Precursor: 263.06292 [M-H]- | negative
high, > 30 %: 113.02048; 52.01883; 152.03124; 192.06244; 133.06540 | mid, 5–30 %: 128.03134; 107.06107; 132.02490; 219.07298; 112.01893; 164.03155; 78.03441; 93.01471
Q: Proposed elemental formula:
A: C13H10F2N2O2
Q: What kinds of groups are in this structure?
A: carboxylic acid, benzene ring, pyrazole, aryl fluoride
Q: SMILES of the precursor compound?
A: O=C(O)c1nn(-c2ccc(F)c(F)c2)c2c1CCC2
Q: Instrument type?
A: Orbitrap ID-X
Q: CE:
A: NCE 60%
